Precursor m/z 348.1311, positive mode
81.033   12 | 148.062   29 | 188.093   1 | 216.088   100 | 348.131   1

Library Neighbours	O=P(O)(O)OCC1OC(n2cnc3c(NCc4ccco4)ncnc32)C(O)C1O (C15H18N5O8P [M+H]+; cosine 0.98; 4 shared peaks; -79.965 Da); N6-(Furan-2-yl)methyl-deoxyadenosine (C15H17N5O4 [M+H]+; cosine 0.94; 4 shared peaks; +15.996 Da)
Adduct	[M+H]+
Candidate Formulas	C16H21N5S2 (0.0 ppm), C17H27Cl2NS (-0.9 ppm), C15H17N5O5 (+2.5 ppm); 35 CHNOPSFCl formulas within 5 ppm
Formula	C15H17N5O5
Fragments	216.088 C10H10N5O+; 148.062 C6H6N5+; 81.033 C5H5O+
Groups	alcohol, furan, imidazole, pyrimidine
Smiles	o1cccc1CNc1ncnc2c1ncn2C1OC(CO)C(O)C1O
Name	Kinetin riboside
Main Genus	Cocos
Instrument	Orbitrap ID-X
Collision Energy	NCE 30
